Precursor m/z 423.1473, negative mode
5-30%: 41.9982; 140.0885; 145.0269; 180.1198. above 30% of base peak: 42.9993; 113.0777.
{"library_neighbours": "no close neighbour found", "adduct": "[M+Cl]-", "formula": "C17H24BF3N2O4", "fragments": "180.1198 C9H15BNO2-; 145.0269 C7H4F3-; 140.0885 C6H11BNO2-; 113.0777 C5H10BO2-; 42.9993 BO2-", "groups": "amide; benzene ring; trifluoromethyl", "smiles": "CC(C)CC(NC(=O)C(C)(C)NC(=O)c1ccccc1C(F)(F)F)B(O)O", "instrument": "Orbitrap ID-X", "collision_energy": "60% (normalized)"}
